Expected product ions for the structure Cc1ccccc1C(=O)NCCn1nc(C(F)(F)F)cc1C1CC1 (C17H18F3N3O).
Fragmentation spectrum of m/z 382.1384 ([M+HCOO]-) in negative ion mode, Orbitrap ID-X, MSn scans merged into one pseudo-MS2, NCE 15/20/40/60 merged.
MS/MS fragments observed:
Strong [over 30%] | 44.998; 107.030; 175.048 [C7H6F3N2-]; 336.132 [C17H17F3N3O-]
Medium [5 to 30%] | 127.036
Weak [up to 5%] | 61.988; 87.024 [C7H3-]; 155.042 [C7H5F2N2-]
